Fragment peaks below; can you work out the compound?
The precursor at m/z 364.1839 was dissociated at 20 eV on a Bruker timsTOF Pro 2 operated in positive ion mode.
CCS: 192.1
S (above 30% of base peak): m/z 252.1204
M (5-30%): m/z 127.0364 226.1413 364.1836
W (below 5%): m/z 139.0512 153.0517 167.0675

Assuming [M+H]+, subtracting the adduct gives 364.1839 - 1.0073 = 363.1766 Da for the neutral.
55 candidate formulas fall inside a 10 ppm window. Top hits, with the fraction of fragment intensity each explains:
C14H21N9O3 -0.3 ppm, 100%
C19H23F2N3O2 +2.2 ppm, 100%
C13H25N5O7 +3.4 ppm, 100%
C18H25N3O5 -7.7 ppm, 100%
Both C19H23F2N3O2 and C14H21N9O3 annotate the same product ions, yet the formula is C19H23F2N3O2 (+2.2 ppm, RDBE 9).
Main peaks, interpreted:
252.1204 C14H16F2NO+, loss of C5H8N2O
226.1413 C13H18F2N+, loss of C6H6N2O2
139.0512 C6H7N2O2+, loss of C13H17F2N
127.0364 C7H5F2+, loss of C12H19N3O2
Our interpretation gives 4-[2-(2,4-difluorophenyl)ethyl]-N-[(5-methyl-1,2-oxazol-3-yl)methyl]piperidine-1-carboxamide (C19H23F2N3O2): c1(C)cc(CNC(=O)N2CCC(CCc3ccc(F)cc3F)CC2)no1
